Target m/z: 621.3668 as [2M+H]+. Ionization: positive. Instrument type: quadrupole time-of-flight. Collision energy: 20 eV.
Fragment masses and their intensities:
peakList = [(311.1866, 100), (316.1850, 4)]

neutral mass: 310.1794
formula: C18H22N4O
